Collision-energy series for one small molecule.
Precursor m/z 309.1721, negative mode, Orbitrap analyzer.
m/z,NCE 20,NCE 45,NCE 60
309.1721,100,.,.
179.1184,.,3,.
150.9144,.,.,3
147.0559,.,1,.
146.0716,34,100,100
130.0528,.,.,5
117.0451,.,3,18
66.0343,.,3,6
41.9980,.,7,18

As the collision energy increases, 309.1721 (C18H21N4O-) gives way to 146.0716 (C8H8N3-) as the dominant ion.
Q: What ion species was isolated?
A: [M-H]-
Q: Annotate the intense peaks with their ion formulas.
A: 146.0716 C8H8N3-, 117.0451 C7H5N2-, 41.9980 CNO-
Q: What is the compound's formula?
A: C18H22N4O
Q: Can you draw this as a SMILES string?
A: CC(C)CC(C(=O)NCc1nc2ccccc2[nH]1)n1cccc1
